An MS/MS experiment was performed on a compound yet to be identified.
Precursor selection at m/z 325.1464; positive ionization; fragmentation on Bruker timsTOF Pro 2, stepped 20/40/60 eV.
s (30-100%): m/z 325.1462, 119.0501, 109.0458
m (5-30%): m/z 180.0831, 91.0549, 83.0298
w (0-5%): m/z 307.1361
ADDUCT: [M+H]+
FORMULA: C18H17FN4O
SMILES: Cc1cccc(C(=O)Nc2nnn(Cc3ccccc3F)c2C)c1
